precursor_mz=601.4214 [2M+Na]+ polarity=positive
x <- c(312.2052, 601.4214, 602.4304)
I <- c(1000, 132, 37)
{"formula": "C17H27N3O", "precursor_ion": "C34H54N6NaO2+", "fragments": "312.2052 C17H27N3NaO+", "instrument": "Bruker timsTOF Pro 2", "collision_energy": "20 eV", "ccs": "271.8"}
